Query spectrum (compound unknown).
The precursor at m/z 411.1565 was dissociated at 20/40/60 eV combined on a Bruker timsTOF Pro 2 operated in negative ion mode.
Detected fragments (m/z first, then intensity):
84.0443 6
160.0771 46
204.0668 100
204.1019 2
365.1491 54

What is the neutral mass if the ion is [M+HCOO]-? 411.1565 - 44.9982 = 366.1583 Da.
Of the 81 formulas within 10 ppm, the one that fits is C21H22N2O4 (+0.9 ppm, RDBE 12).
Key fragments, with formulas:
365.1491 C21H21N2O4-, loss of formic acid from the adduct (CH2O2)
204.0668 C11H10NO3-, loss of C11H13NO3
160.0771 C10H10NO-, loss of C12H13NO5
84.0443 C4H6NO-, loss of C18H17NO5
Substructures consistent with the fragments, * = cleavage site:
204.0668 *OC(=O)c1cccc(N2CCCC2=O)c1
160.0771 *c1cccc(N2CCCC2=O)c1
84.0443 *N1CCCC1=O
The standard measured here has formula C21H22N2O4 and structure CC(NC(=O)COC(=O)c1cccc(N2CCCC2=O)c1)c1ccccc1.
